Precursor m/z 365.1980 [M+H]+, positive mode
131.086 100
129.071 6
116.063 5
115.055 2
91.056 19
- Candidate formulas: C21H24N4O2 (+2.2 ppm), C20H28O6 (+5.9 ppm), C19H23F3N4 (+8.9 ppm); 49 CHNOPSFCl formulas within 10 ppm
- Provide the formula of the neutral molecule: C21H24N4O2
- Assign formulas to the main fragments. 131.086 C10H11+, 129.071 C10H9+, 116.063 C9H8+, 91.056 C7H7+
- SMILES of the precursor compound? Cc1ccccc1C1(C(=O)N2CCN(c3ncccc3C(N)=O)CC2)CC1
- Which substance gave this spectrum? 2-{4-[1-(2-methylphenyl)cyclopropanecarbonyl]piperazin-1-yl}pyridine-3-carboxamide
- MS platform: Bruker timsTOF Pro 2
- Collision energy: 40 eV
- CCS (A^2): 188.3
